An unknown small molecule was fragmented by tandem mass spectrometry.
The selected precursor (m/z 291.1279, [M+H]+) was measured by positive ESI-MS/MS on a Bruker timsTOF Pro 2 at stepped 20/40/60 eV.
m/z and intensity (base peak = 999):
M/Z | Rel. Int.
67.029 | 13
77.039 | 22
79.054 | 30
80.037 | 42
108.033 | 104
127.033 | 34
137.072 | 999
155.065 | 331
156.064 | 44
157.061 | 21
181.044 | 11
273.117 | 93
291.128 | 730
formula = C14H18N4OS
smiles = N(C(=O)c1cc(CCC)n[nH]1)c1nc2c(s1)CCCC2
